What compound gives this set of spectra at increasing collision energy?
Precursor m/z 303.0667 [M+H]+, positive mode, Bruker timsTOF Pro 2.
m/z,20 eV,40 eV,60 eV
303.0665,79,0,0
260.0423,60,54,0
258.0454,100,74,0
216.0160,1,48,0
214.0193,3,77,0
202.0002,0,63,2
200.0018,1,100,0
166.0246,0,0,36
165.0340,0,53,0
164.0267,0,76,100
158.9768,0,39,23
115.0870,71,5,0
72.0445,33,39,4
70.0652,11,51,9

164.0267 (C9H7ClN+) becomes the base peak at high energy, while 258.0454 (C12H14Cl2NO+) holds that role at low energy.
Q: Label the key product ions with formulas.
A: 258.0454 C12H14Cl2NO+; 214.0193 C10H10Cl2N+; 200.0018 C9H8Cl2N+; 164.0267 C9H7ClN+; 158.9768 C7H5Cl2+; 115.0870 C5H11N2O+; 72.0445 C3H6NO+; 70.0652 C4H8N+
Q: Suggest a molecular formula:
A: C13H16Cl2N2O2
Q: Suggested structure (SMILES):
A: CC(C(N)=O)N1CCOC(c2ccc(Cl)c(Cl)c2)C1
